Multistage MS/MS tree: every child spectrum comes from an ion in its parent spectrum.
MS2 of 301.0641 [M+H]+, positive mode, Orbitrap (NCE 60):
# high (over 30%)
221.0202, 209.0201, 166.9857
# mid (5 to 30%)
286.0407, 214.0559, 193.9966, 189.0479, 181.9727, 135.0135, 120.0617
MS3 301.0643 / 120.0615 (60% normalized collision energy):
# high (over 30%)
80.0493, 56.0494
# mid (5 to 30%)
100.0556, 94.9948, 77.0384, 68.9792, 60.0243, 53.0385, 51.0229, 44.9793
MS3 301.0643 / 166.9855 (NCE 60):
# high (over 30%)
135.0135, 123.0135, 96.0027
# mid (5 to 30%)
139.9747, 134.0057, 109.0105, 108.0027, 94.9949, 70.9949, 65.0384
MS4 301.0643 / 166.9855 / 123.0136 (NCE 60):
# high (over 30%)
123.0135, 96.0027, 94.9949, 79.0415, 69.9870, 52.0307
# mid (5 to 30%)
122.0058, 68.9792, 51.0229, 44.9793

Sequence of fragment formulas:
C13H15F2N2S2+, minus C8H7NS2 gives C5H8F2N+
C13H15F2N2S2+, minus C6H10F2N gives C7H5NS2+, minus CS gives C6H5NS+
Empirical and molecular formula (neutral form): C13H14F2N2S2
Structural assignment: CSc1cccc2sc(N3CCC(F)(F)CC3)nc12
